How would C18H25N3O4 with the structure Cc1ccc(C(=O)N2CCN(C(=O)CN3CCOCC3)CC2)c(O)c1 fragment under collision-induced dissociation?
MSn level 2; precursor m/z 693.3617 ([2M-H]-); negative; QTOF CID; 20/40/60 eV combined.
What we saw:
m/z: 144.0659 I: 3
m/z: 176.0701 I: 3 id: C10H10NO2-
m/z: 219.1161 I: 12
m/z: 346.1768 I: 100 id: C18H24N3O4-
CCS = 255.5
